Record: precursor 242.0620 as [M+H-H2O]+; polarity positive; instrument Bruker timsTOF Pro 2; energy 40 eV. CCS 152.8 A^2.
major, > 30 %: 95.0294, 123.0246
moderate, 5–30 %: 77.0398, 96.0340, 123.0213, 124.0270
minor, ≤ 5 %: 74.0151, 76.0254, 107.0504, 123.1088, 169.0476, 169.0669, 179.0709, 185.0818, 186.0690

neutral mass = 259.0645
formula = C14H10FNO3
precursor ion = C14H9FNO2+
smiles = O=C(O)c1cccc(NC(=O)c2ccc(F)cc2)c1
name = 3-(4-fluorobenzamido)benzoic acid
